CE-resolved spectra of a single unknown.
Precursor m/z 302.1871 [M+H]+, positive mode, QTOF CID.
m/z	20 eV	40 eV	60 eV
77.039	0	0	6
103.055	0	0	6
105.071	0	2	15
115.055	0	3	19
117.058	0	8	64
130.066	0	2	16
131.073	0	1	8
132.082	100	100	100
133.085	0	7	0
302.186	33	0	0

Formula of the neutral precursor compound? C17H23N3O2
Canonical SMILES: CC(=O)N1CCN(C(=O)CN2CCc3ccccc32)C(C)C1
